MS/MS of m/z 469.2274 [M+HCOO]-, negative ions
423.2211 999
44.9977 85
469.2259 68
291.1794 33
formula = C19H36O10
np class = Fatty acids > Fatty acyl glycosides
smiles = CCCCCCCCOC1OC(COC2OCC(O)C(O)C2O)C(O)C(O)C1O
name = (2R,3R,4S,5S,6R)-2-octoxy-6-[[(2S,3R,4S,5R)-3,4,5-trihydroxyoxan-2-yl]oxymethyl]oxane-3,4,5-triol
reported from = Rhodiola sacra, Rhodiola quadrifida, Rhodiola crenulata
instrument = Orbitrap ID-X
collision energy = NCE 15%
